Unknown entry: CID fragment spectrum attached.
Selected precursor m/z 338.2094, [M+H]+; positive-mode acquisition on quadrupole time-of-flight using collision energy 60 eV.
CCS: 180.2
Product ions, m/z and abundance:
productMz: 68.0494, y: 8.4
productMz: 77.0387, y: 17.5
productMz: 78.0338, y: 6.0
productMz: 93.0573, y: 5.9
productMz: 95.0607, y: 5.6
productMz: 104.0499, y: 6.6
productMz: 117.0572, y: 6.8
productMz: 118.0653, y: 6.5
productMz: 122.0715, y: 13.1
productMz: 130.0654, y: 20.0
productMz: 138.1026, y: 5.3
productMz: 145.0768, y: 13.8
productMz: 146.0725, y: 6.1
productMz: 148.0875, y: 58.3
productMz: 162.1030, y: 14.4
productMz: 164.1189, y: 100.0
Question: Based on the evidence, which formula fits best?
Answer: C18H23N7
Question: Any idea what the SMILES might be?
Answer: CC(C)c1nc2n(n1)CC(NCc1cn(-c3ccccc3)nn1)CC2
Question: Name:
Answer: N-[(1-phenyl-1H-1,2,3-triazol-4-yl)methyl]-2-(propan-2-yl)-5H,6H,7H,8H-[1,2,4]triazolo[1,5-a]pyridin-6-amine
